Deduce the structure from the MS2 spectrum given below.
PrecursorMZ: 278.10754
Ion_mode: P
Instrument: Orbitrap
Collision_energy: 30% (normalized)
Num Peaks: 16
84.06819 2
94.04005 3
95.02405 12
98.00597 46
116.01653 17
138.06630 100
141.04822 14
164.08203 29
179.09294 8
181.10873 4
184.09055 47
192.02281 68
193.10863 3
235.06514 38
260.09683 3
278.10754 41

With [M+H]+ as the ion type, we get M = 278.10754 - 1.0073 = 277.1003.
Considering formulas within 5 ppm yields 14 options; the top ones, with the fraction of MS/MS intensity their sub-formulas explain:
C12H15N5OS +1.9 ppm, 100%
C9H16FN5O2S -2.2 ppm, 72%
C11H17ClFN3O2 +3.4 ppm, 73%
C10H20N3O2PS -4.0 ppm, 69%
C11H20ClN3OS -4.7 ppm, 61%
C11H17ClFN3O2 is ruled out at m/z 98.00597, a fragment that C12H15N5OS explains as C4H4NS+.
Taking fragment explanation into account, C12H15N5OS ranks highest (+1.9 ppm; RDBE 8).
Proposed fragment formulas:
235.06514 C10H11N4OS+, loss of C2H5N
184.09055 C8H14N3S+, loss of C4H2N2O
181.10873 C8H13N4O+, loss of C4H3NS
179.09294 C8H11N4O+, loss of C4H5NS
164.08203 C8H10N3O+, loss of C4H6N2S
141.04822 C6H9N2S+, loss of C6H7N3O
138.06630 C6H8N3O+, loss of C6H8N2S
98.00597 C4H4NS+, loss of C8H12N4O
95.02405 C4H3N2O+, loss of C8H13N3S
The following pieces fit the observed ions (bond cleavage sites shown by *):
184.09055 *N1CCN(Cc2cscn2)CC1
181.10873 *N1CCN(C(=O)c2ccn[nH]2)CC1
179.09294 *N1CCN(C(=O)c2ccn[nH]2)CC1
164.08203 *CCN(CC*)C(=O)c1ccn[nH]1
Conclusion: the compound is O=C(c1ccn[nH]1)N1CCN(Cc2cscn2)CC1, formula C12H15N5OS.
